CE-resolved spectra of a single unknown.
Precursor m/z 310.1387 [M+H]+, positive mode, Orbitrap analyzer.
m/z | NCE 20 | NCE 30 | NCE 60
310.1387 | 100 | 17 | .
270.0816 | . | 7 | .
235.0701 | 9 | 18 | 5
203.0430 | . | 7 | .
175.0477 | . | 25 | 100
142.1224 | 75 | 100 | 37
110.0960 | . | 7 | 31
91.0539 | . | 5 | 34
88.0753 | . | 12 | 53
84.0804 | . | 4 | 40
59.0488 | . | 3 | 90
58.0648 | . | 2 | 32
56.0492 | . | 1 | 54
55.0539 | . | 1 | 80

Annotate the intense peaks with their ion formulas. 235.0701 C12H12FN2S+, 142.1224 C8H16NO+, 110.0960 C7H12N+, 91.0539 C7H7+, 88.0753 C4H10NO+, 84.0804 C5H10N+, 59.0488 C3H7O+, 58.0648 C3H8N+. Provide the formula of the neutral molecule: C15H20FN3OS. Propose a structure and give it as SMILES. COCCN1CCC(Nc2nc3cccc(F)c3s2)CC1.
